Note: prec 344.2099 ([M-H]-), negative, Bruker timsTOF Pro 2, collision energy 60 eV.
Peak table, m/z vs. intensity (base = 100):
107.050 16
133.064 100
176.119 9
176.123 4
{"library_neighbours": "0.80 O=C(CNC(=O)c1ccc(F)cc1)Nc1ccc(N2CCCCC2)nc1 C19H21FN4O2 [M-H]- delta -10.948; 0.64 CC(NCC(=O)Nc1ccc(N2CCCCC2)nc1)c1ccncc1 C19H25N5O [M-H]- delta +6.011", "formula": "C18H27N5O2", "fragments": "176.119 C10H14N3-; 107.050 C7H7O-", "smiles": "O=C(NCCCN1CCCC1=O)Nc1ccc(N2CCCCC2)nc1", "name": "3-[3-(2-oxopyrrolidin-1-yl)propyl]-1-[6-(piperidin-1-yl)pyridin-3-yl]urea"}
